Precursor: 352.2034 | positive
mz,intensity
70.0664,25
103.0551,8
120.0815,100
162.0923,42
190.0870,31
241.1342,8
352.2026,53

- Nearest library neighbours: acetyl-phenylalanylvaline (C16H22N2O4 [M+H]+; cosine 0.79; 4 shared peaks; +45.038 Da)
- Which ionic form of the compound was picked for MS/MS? [M+H]+
- Formula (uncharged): C21H25N3O2
- Interpreted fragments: 190.0870 C11H12NO2+, 162.0923 C10H12NO+, 120.0815 C8H10N+
- Characteristic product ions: 120.0815 = phenylalanine immonium, 70.0664 = pyrrolinium (proline/pyrrolidine immonium)
- What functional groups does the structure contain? amide; secondary amine; benzene ring; pyrrolidine
- SMILES: O=C(CC1CCCN1)NC(Cc1ccccc1)C(=O)Nc1ccccc1
- Instrument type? Bruker timsTOF Pro 2
- Collision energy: 20/40/60 eV combined
- Collision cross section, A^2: 187.6
